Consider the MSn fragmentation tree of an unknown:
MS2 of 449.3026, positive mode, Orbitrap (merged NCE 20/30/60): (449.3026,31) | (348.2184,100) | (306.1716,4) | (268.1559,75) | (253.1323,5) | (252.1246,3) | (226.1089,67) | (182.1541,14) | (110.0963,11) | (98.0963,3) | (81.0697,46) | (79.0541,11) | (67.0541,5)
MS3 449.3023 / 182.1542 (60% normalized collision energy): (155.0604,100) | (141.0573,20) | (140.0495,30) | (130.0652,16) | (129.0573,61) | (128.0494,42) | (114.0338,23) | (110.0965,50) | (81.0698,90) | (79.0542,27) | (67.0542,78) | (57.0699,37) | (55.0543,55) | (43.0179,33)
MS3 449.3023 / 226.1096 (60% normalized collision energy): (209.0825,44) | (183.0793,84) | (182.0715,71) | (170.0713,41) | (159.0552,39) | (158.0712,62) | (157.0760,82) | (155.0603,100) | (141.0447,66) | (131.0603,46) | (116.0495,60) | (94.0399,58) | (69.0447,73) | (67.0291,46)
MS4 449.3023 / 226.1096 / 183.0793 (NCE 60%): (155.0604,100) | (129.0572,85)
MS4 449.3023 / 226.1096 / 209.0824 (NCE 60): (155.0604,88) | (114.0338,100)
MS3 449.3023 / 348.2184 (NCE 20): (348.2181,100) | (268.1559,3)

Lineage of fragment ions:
C26H37N6O+, minus C15H17N5 gives C11H20NO+
C26H37N6O+, minus C14H25NO gives C12H12N5+, minus CH3N2 gives C11H9N3+
C26H37N6O+, minus C14H25NO gives C12H12N5+, minus H3N gives C12H9N4+
C26H37N6O+, minus C5H11NO gives C21H26N5+
Q: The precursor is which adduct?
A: [M+H]+
Q: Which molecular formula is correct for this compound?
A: C26H36N6O
Q: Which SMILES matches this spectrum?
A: CC(C)c1c2cc(-c3ccnc(NC4CCC(NC5CCOCC5)CC4)n3)ccc2nn1C
